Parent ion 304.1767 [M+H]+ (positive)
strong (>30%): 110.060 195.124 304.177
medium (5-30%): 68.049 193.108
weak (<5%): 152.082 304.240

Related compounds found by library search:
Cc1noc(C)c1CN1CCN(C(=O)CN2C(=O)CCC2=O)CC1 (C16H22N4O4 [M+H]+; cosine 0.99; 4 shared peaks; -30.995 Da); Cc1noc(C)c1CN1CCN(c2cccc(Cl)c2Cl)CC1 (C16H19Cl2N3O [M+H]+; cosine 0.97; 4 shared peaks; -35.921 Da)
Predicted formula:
C15H21N5O2
Which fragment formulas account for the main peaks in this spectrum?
195.124 C9H15N4O+; 193.108 C9H13N4O+; 110.060 C6H8NO+; 68.049 C4H6N+
What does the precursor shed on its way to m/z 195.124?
C6H7NO
Molecular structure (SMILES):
COc1cc(N2CCN(Cc3c(C)noc3C)CC2)ncn1
Instrument:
Orbitrap ID-X
Which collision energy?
NCE 20%
